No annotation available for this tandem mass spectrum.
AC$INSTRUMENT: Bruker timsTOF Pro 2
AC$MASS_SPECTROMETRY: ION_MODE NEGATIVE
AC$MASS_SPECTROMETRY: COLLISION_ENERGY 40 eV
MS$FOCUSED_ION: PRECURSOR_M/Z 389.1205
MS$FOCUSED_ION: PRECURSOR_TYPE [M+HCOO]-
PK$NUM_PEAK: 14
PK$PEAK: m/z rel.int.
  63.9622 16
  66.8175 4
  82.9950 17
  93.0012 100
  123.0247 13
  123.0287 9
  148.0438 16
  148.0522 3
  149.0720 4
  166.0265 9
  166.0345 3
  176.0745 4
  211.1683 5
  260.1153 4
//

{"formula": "C15H24N2O3S2", "smiles": "CCC(NC(=O)N1CCC(S(=O)(=O)CC)CC1)c1cccs1", "name": "4-(ethanesulfonyl)-N-[1-(thiophen-2-yl)propyl]piperidine-1-carboxamide"}
